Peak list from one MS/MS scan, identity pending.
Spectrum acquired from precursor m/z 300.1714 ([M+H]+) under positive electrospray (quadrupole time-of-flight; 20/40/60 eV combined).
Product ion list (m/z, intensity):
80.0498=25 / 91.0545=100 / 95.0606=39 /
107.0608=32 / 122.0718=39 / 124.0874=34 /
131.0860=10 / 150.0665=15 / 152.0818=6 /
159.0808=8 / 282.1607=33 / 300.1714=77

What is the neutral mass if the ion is [M+H]+? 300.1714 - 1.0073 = 299.1641 Da.
There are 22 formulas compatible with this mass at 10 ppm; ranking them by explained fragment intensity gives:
C17H21N3O2 +2.5 ppm, 100%
C10H18FN9O +7.7 ppm, 90%
C12H22ClN7 +5.4 ppm, 89%
Fragment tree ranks C17H21N3O2 first (+2.5 ppm, RDBE 9).
Taking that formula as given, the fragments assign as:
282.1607 C17H20N3O+, loss of water (H2O)
124.0874 C6H10N3+, loss of C11H12O2
122.0718 C6H8N3+, loss of C11H14O2
107.0608 C6H7N2+, loss of C11H15NO2
95.0606 C5H7N2+, loss of C12H15NO2
91.0545 C7H7+, loss of C10H15N3O2; benzyl/tropylium
80.0498 C5H6N+, loss of C12H16N2O2
Substructures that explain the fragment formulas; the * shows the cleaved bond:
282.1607 *C(C)(CCc1ccccc1)C(=O)N1CCc2[nH]ncc2C1
124.0874 *N1CCc2[nH]ncc2C1
122.0718 *N1CCc2[nH]ncc2C1
107.0608 *CCc1[nH]ncc1C*
Formula C17H21N3O2 - structure CC(O)(CCc1ccccc1)C(=O)N1CCc2[nH]ncc2C1.
